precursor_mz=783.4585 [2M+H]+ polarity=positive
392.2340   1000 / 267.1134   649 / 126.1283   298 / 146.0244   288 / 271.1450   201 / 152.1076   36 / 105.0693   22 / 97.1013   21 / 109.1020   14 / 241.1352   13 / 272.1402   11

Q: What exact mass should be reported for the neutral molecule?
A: 391.2260
Q: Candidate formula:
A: C24H29N3O2
Q: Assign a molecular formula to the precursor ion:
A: C48H59N6O4+
Q: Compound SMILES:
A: O=C(NCCc1ccccc1)c1ccc(NC(=O)N2CCCC3(CC2)CC3)cc1
Q: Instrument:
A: Bruker timsTOF Pro 2
Q: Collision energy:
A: 60 eV
Q: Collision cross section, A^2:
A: 286.5
